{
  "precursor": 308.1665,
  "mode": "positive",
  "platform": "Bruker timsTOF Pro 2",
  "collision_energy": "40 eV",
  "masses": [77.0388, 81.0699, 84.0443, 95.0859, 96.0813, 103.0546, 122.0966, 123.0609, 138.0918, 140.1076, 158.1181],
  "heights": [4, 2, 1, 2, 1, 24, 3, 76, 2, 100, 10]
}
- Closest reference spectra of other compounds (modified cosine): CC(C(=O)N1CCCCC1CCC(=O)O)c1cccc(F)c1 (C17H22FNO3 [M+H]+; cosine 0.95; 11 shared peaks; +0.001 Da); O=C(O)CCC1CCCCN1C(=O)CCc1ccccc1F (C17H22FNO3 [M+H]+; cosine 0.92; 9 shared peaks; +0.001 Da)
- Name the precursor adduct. [M+H]+
- Candidate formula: C17H22FNO3
- Key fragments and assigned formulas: 158.1181 C8H16NO2+; 140.1076 C8H14NO+; 123.0609 C8H8F+; 103.0546 C8H7+; 77.0388 C6H5+
- Can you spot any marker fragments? 77.0388 = phenyl
- Predicted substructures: carboxylic acid, amide, benzene ring, piperidine, aryl fluoride
- Molecular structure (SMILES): CC(C(=O)N1CCCCC1CCC(=O)O)c1ccccc1F
